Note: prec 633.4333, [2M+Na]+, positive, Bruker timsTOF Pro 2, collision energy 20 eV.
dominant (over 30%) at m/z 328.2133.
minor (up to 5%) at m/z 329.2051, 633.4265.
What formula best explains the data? C16H27N5O
